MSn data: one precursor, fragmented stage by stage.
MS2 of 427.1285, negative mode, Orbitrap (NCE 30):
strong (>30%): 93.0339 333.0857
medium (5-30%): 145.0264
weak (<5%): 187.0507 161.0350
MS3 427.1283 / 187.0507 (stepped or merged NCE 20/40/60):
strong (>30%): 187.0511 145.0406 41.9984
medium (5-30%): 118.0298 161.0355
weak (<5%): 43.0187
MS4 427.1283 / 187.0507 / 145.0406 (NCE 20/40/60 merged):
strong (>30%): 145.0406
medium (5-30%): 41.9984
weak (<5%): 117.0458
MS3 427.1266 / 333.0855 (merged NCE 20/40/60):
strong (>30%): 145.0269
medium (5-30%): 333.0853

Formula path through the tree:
C23H18F3N2O3-, minus C13H11F3O gives C10H7N2O2-, minus C2H2O gives C8H5N2O-
C23H18F3N2O3-, minus C6H6O gives C17H12F3N2O2-
State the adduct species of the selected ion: [M-H]-. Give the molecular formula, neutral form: C23H19F3N2O3. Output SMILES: O=C(NCCOc1ccccc1)c1ccccc1NC(=O)c1ccccc1C(F)(F)F.
